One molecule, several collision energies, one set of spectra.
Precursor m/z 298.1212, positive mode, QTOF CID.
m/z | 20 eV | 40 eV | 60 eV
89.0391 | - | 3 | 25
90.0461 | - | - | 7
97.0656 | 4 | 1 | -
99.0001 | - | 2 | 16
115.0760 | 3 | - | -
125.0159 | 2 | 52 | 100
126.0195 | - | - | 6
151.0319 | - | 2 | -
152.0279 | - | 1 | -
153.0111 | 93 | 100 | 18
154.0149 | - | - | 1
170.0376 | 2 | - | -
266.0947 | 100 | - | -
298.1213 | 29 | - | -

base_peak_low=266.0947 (C14H17ClNO2+); base_peak_high=125.0159 (C7H6Cl+)
Note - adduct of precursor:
[M+H]+
Empirical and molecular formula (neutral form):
C15H20ClNO3
Proposed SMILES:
COCC(NC(=O)c1ccc(Cl)cc1C)C1CCCO1
